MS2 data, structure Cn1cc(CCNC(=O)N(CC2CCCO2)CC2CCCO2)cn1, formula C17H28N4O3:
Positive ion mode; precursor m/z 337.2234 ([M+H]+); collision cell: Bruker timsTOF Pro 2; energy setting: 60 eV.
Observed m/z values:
m/z	intensidad
85.0656	999
109.0768	256
84.0816	181
114.0919	178
186.1498	151
168.1394	138
94.0655	130
96.0816	128
70.0662	123
83.0498	108
102.0919	104
82.0655	95
67.0552	84
80.0504	70
122.0968	69
99.0681	65
CCS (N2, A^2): 177.4
